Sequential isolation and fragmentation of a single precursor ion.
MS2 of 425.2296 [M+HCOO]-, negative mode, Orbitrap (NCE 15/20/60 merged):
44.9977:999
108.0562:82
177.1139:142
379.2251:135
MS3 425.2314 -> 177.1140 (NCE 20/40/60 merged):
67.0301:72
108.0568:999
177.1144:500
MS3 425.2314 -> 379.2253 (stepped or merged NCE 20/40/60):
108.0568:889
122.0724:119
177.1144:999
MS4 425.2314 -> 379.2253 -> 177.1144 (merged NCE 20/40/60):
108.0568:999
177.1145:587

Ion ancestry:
C22H29N6O3- -(C13H16N2O3)-> C9H13N4-
C22H29N6O3- -(CH2O2)-> C21H27N6O- -(C12H14N2O)-> C9H13N4-
1. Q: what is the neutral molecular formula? C21H28N6O
2. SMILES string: Cc1nccc(N2CCN(C(=O)NC3CCCN(c4ccccc4)C3)CC2)n1
